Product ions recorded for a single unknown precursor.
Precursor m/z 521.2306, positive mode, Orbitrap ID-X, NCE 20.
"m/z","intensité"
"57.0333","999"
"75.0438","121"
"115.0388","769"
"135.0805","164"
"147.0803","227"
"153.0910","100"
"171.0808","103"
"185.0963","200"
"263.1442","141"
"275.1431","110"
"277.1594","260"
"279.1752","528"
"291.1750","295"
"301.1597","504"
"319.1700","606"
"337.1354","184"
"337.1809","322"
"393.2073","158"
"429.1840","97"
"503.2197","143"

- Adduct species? [M+H]+
- Neutral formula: C28H37ClO7
- Tentative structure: O=C(CC)OC1(C(=O)COC(=O)CC)C(C)CC2C3CCC4=CC(=O)C=CC4(C)C3(Cl)C(O)CC21C
- Name: Beclomethasone dipropionate
